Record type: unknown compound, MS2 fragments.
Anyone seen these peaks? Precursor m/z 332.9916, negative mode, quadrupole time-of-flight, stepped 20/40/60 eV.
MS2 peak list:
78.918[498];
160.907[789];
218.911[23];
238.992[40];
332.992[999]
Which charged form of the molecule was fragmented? [M-H]-. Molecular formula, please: C11H15BrN2O3S. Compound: 2-(4-bromothiophen-2-yl)-N-methoxy-2-(morpholin-4-yl)acetamide. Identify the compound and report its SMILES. CONC(=O)C(c1cc(Br)cs1)N1CCOCC1.
